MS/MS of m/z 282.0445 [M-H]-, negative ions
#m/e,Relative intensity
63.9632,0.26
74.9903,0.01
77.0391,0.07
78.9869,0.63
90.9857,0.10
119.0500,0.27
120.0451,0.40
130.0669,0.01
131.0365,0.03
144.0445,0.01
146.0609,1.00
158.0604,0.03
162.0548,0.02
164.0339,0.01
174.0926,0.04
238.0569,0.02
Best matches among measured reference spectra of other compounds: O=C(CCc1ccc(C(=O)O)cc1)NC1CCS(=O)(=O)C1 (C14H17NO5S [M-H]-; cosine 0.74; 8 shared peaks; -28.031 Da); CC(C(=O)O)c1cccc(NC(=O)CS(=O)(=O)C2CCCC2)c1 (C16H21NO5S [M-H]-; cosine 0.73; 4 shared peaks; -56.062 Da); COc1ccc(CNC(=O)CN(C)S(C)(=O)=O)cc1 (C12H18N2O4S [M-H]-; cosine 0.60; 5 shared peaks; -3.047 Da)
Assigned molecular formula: C12H13NO5S
SMILES: O=C(O)c1cccc(C(=O)NC2CCS(=O)(=O)C2)c1
Name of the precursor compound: 3-[(1,1-dioxo-1lambda6-thiolan-3-yl)carbamoyl]benzoic acid
Instrument: Bruker timsTOF Pro 2
CE: 40 eV
Collision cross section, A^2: 172.1
